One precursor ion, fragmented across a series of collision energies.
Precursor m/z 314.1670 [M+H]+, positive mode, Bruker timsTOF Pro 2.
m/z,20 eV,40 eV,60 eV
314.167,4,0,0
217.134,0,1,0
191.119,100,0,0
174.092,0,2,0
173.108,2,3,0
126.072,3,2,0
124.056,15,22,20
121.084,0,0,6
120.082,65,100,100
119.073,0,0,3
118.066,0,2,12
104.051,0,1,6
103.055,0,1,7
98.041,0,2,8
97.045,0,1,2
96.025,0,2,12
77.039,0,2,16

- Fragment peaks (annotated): 191.119 C11H15N2O+, 124.056 C7H7FN+, 118.066 C8H8N+, 96.025 C5H3FN+
- What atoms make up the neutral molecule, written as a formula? C18H20FN3O
- Give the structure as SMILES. CC(NC1CC(C)N(c2ccccc2)C1=O)c1cncc(F)c1
